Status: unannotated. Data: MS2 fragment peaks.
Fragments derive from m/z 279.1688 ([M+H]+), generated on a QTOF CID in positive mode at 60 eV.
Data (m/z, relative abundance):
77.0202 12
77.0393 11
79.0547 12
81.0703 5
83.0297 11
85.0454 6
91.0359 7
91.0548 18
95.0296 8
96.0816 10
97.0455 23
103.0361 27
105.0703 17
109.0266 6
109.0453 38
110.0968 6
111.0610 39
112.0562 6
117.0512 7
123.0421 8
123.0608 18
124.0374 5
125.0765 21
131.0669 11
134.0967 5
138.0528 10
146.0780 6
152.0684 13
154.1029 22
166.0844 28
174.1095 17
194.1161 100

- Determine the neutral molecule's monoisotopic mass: 278.1606
- Annotate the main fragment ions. 194.1161 C9H15F3N+, 166.0844 C7H11F3N+, 154.1029 C9H13FN+, 125.0765 C8H10F+, 103.0361 C5H5F2+
- Formula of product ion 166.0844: C7H11F3N+
- Loss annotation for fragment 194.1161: C4H7NO
- Write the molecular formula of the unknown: C13H21F3N2O
- What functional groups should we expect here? amide, tertiary amine, piperidine, trifluoromethyl
- Output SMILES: CC1(C)CN(CC(=O)NC2CC2)CCC1C(F)(F)F
- What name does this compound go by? N-cyclopropyl-2-[3,3-dimethyl-4-(trifluoromethyl)piperidin-1-yl]acetamide
